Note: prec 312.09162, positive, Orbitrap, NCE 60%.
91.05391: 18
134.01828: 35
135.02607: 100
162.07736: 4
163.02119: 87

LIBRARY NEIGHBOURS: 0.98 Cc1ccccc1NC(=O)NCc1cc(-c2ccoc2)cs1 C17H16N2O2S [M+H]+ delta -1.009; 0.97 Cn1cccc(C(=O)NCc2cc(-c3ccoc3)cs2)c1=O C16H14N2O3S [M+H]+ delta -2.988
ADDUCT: [M+H]+
CANDIDATE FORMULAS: C7H15ClFN9S (-0.1 ppm), C15H13N5OS (+0.8 ppm), C11H19Cl2F4N (+4.1 ppm), C12H11F2N5O3 (+4.3 ppm); 26 CHNOPSFCl formulas within 5 ppm
FORMULA: C15H13N5OS
PRECURSOR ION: C15H14N5OS+
GROUPS: furan, thiophene, pyrazole, pyrimidine
SMILES: c1(-c2ccoc2)csc(CNc2ncnc3c2cnn3C)c1
